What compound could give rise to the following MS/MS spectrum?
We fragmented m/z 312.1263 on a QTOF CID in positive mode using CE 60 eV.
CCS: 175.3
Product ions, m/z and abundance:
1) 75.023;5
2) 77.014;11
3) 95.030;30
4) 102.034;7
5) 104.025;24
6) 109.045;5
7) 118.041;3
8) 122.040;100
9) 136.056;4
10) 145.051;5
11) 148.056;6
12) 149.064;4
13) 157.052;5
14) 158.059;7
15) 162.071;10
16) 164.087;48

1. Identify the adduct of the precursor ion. [M+H]+
2. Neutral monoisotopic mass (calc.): 311.1182
3. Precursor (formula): C16H15FN5O+
4. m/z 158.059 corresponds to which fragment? C10H8NO+
5. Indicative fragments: 109.045 = fluorobenzyl
6. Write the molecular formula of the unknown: C16H14FN5O
7. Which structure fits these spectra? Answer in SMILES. N(c1cnc(C#N)cn1)C1CCCN(c2ccccc2F)C1=O
